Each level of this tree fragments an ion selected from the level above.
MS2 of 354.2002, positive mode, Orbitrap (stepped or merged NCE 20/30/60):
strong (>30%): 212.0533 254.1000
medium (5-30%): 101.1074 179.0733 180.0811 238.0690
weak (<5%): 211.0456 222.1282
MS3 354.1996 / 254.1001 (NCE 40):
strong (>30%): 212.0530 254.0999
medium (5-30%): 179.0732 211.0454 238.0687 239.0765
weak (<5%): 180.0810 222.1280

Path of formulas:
C21H28N3S+, minus C5H12N2 gives C16H16NS+
Name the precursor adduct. [M+H]+
Formula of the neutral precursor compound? C21H27N3S
Assigned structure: CC(C)c1ccc2c(c1)C(N1CCN(C)CC1)Cc1cccnc1S2
